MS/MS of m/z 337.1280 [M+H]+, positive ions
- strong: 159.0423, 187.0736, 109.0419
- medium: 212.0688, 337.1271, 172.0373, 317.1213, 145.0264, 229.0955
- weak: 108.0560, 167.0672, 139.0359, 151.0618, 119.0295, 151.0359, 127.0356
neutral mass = 336.1198
formula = C16H15F3N4O
fragments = 317.1213 C16H15F2N4O+, 229.0955 C11H12F3N2+, 187.0736 C10H10F3+, 145.0264 C7H4F3+
smiles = Cc1cc(-c2nc(C(C)(C)c3cccc(C(F)(F)F)c3)no2)n[nH]1
name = 5-(5-methyl-1H-pyrazol-3-yl)-3-{2-[3-(trifluoromethyl)phenyl]propan-2-yl}-1,2,4-oxadiazole
instrument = Bruker timsTOF Pro 2
collision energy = stepped 20/40/60 eV
ccs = 176.7
